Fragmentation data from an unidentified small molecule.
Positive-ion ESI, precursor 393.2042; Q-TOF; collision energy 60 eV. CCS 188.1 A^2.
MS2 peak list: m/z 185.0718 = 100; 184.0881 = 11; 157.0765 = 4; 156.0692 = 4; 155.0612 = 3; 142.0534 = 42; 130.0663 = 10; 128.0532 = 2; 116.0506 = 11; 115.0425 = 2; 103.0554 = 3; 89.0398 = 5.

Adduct [M+H]+ -> M = 393.2042 - 1.0073 = 392.1969 Da
Accurate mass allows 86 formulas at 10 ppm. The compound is C21H24N6O2 (+2.2 ppm, 13 rings plus double bonds).
Interpretation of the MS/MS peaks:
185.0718 C11H9N2O+, loss of C10H16N4O
184.0881 C11H10N3+, loss of C10H15N3O2
157.0765 C10H9N2+, loss of C11H16N4O2
156.0692 C10H8N2+, loss of C11H17N4O2
142.0534 C9H6N2+, loss of C12H19N4O2
Here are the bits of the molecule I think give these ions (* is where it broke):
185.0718 *C(=O)c1cc(C)n(-c2ccccc2)n1
157.0765 *c1cc(C)n(-c2ccccc2)n1
156.0692 *c1cc(C)n(-c2ccccc2)n1
142.0534 *c1cc(*)n(-c2ccccc2)n1
With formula C21H24N6O2, the structure that explains the spectrum is COc1cc(C)nc(N2CCN(C(=O)c3cc(C)n(-c4ccccc4)n3)CC2)n1.
